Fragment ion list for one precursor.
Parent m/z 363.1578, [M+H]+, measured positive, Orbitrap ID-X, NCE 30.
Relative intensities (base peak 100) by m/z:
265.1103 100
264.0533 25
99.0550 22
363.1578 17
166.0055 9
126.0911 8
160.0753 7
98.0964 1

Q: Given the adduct [M+H]+, what is the neutral mass? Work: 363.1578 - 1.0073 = 362.1505 Da.
5 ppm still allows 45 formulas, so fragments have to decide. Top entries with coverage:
C17H23N4O3P -0.7 ppm, 100%
C16H19FN6O3 +0.7 ppm, 100%
C18H23ClN4O2 -1.2 ppm, 100%
Equally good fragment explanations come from C18H23ClN4O2 and C17H23N4O3P. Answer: C18H23ClN4O2, with -1.2 ppm error and RDBE 9.
Going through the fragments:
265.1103 C14H18ClN2O+, loss of C4H6N2O
264.0533 C12H11ClN3O2+, loss of C6H13N
166.0055 C8H5ClNO+, loss of C10H19N3O
126.0911 C7H12NO+, loss of C11H12ClN3O
99.0550 C4H7N2O+, loss of C14H17ClN2O
Product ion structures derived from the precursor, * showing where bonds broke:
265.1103 *CNc1ccc(C(=O)N2CCCCC2C)c(Cl)c1
264.0533 *C(=O)c1ccc(NCc2nnc(CC)o2)cc1Cl
166.0055 *CNc1ccc(C(*)=O)c(Cl)c1
126.0911 *C(=O)N1CCCCC1C
Our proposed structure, CCc1nnc(CNc2ccc(C(=O)N3CCCCC3C)c(Cl)c2)o1, matches the formula C18H23ClN4O2.
